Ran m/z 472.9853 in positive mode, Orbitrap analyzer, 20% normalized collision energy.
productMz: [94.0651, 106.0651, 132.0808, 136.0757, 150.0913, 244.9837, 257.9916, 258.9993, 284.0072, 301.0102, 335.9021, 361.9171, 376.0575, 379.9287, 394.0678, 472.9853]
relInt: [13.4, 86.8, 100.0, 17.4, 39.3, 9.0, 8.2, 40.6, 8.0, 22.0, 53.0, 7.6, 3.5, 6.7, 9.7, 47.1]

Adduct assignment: [M+H]+. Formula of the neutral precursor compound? C21H18Br2N2O. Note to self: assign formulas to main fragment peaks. 335.9021 C13H8Br2N+, 258.9993 C13H10BrN+, 150.0913 C9H12NO+, 132.0808 C9H10N+, 106.0651 C7H8N+. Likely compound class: Benzene and substituted derivatives / Biphenyls and derivatives. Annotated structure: OC(CNc1ccccc1)Cn1c2ccc(Br)cc2c2cc(Br)ccc21. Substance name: P7C3.
